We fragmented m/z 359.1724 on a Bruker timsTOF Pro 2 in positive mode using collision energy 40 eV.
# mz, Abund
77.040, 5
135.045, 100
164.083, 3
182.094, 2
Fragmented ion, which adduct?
[M+H]+
Formulas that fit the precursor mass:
C13H25F3N4O2S (+0.3 ppm), C15H23FN4O5 (-0.3 ppm), C14H29F2N2O2PS (-1.2 ppm), C18H22N4O4 (+2.8 ppm), C16H19FN8O (-4.1 ppm); 65 CHNOPSFCl formulas within 10 ppm
Top-ranked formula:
C18H22N4O4
Anyone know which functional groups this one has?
amide, methoxy, benzene ring, morpholine
Any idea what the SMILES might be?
COc1ccccc1C(=O)N1CCOC(CNc2nccn(C)c2=O)C1
